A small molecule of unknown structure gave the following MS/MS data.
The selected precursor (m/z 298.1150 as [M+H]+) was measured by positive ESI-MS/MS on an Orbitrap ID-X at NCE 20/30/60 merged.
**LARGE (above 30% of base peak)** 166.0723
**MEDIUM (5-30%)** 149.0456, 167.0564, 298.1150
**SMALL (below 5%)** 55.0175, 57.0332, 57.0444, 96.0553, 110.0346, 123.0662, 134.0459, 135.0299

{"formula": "C11H15N5O5", "name": "Spongosine", "smiles": "n1c(OC)nc(N)c2ncn(C3OC(CO)C(O)C3O)c12"}
